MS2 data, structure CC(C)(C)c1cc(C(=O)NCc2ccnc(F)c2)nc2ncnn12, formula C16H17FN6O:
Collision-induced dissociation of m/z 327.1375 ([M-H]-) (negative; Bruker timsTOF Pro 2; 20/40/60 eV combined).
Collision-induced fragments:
> 30 %: 327.138 [C16H16FN6O-], 151.031 [C7H4FN2O-], 148.088 | 5–30 %: 299.143 [C15H16FN6-], 123.036 [C6H4FN2-], 96.025 [C5H3FN-] | ≤ 5 %: 175.100, 65.014
Ion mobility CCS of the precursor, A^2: 183.9
